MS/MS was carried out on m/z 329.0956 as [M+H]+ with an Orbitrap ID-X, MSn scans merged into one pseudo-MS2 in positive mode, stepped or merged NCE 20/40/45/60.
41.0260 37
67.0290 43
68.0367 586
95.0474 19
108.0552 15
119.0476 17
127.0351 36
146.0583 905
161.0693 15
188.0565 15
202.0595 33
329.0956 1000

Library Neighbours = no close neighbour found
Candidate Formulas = C15H10F2N6O (-0.3 ppm), C7H12ClF3N10 (-1.2 ppm), C12H19F3N2OS2 (-2.3 ppm), C12H17ClN6OS (+3.1 ppm), C12H11F3N6O2 (-3.8 ppm); 39 CHNOPSFCl formulas within 5 ppm
Formula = C15H10F2N6O
Fragments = 202.0595 C8H6N6O+; 127.0351 C7H5F2+; 68.0367 C3H4N2+; 67.0290 C3H3N2+
Smiles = O=c1n(Cc2ccc(F)c(F)c2)nc2c(-n3ccnc3)nccn12
